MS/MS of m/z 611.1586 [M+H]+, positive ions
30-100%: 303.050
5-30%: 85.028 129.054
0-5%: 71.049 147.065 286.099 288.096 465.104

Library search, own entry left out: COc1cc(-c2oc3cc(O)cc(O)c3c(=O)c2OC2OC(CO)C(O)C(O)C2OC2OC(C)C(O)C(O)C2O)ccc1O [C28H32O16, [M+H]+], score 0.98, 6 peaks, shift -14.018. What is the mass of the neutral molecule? 610.1534. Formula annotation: C27H30O16. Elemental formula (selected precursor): C27H31O16+. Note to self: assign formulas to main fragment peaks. 303.050 C15H11O7+; 129.054 C6H9O3+; 85.028 C4H5O2+; 71.049 C4H7O+. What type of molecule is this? Phenylpropanoids and polyketides > Flavonoids > Flavonoid glycosides. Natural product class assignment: Shikimates and Phenylpropanoids / Flavonoids / Flavonols. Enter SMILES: CC1OC(OCC2OC(Oc3c(-c4ccc(O)c(O)c4)oc4cc(O)cc(O)c4c3=O)C(O)C(O)C2O)C(O)C(O)C1O. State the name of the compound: RUTIN. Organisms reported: Hypericum perforatum, Styphnolobium japonicum, Vitis vinifera, Ginkgo biloba and others. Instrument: Orbitrap ID-X. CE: NCE 15.
